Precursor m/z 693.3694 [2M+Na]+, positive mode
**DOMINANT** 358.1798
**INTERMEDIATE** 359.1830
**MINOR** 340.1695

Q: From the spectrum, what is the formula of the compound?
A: C19H26FNO3
Q: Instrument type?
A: Bruker timsTOF Pro 2
Q: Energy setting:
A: 40 eV
Q: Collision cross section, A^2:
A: 268.6
